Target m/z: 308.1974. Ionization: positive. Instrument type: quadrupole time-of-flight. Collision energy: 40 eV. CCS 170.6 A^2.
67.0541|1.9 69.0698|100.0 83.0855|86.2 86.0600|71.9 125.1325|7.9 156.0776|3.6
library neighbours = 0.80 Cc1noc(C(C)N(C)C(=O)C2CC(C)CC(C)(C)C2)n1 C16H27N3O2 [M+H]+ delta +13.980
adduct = [M+H]+
formula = C16H25N3O3
fragments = 86.0600 C4H8NO+; 83.0855 C6H11+; 69.0698 C5H9+
smiles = CCC(CC1CCCC1)C(=O)N1CCOCC1c1ncon1
